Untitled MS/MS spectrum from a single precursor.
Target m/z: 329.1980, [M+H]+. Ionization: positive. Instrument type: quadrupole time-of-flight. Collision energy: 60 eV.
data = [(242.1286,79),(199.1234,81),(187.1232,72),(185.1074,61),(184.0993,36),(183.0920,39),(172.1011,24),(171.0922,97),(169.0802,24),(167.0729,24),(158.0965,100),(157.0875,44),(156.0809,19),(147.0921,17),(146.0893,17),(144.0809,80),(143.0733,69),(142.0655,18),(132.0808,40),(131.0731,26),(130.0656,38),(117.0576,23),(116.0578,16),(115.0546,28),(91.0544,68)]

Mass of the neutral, [M+H]+ basis: 329.1980 - 1.0073 = 328.1907 Da
Formula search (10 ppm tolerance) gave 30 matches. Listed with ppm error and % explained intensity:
C9H26FN8O2P +2.1 ppm, 71%
C18H24N4O2 +2.4 ppm, 90%
C11H21FN10O +7.1 ppm, 81%
C13H22F2N8 -8.6 ppm, 64%
C23H24N2 -9.8 ppm, 82%
m/z 242.1286 -> C14H16N3O+ (from C18H24N4O2); no match within C23H24N2.
Of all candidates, C18H24N4O2 explains the product ions best (+2.4 ppm, RDBE 9).
Explained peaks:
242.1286 C14H16N3O+, loss of morpholine (C4H9NO)
199.1234 C13H15N2+, loss of C5H10N2O2
187.1232 C12H15N2+, loss of C6H10N2O2
185.1074 C12H13N2+, loss of C6H12N2O2
183.0920 C12H11N2+, loss of C6H14N2O2
171.0922 C11H11N2+, loss of C7H14N2O2
91.0544 C7H7+, loss of C11H18N4O2
Fragmentation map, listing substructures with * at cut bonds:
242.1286 *C(=O)NCc1c(C)nn(-c2ccccc2C)c1C
199.1234 *Cc1c(C)nn(-c2ccccc2C)c1C
187.1232 *c1c(C)nn(-c2ccccc2C)c1C
185.1074 *c1c(C)nn(-c2ccccc2C)c1C
Confirmed: Cc1ccccc1-n1nc(C)c(CNC(=O)N2CCOCC2)c1C (C18H24N4O2).
